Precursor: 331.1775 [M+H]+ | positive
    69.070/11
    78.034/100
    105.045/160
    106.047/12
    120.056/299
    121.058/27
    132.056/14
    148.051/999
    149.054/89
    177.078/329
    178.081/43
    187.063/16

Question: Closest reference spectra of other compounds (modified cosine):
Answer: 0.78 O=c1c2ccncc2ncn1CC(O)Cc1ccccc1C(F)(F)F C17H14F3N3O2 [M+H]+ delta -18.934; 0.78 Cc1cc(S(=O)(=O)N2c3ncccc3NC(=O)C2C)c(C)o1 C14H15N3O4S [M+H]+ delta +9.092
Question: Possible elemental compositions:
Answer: C11H28Cl2N6O (+0.2 ppm), C16H30Cl2F2 (+2.9 ppm), C17H22N4O3 (+3.1 ppm), C12H28FN2O5P (-5.3 ppm), C12H20F2N8O (-7.8 ppm); 38 CHNOPSFCl formulas within 10 ppm
Question: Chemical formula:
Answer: C17H22N4O3
Question: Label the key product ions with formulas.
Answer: 177.078 C8H9N4O+, 148.051 C7H6N3O+, 120.056 C6H6N3+, 78.034 C5H4N+
Question: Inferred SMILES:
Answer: c1ccnc(-c2noc(CNC(=O)C(CC)OC3CCCC3)n2)c1
Question: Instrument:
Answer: Bruker timsTOF Pro 2
Question: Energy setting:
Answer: 40 eV
Question: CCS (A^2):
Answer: 188.4
